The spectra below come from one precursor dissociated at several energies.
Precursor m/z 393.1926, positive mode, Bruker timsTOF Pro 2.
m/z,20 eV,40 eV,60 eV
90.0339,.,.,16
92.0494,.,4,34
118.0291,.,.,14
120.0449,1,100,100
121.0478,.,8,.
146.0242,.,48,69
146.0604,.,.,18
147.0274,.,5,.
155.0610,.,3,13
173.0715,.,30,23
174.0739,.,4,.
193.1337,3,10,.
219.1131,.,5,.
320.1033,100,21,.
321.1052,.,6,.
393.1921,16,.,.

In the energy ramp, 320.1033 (C18H14N3O3+) starts as the base peak and 120.0449 (C7H6NO+) ends as it.
1. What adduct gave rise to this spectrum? [M+H]+
2. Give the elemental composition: C22H24N4O3
3. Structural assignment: CCN(CC)C(=O)c1ccc(NC(=O)Cc2nn(C)c(=O)c3ccccc23)cc1
4. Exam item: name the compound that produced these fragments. N,N-diethyl-4-[2-(3-methyl-4-oxo-3,4-dihydrophthalazin-1-yl)acetamido]benzamide
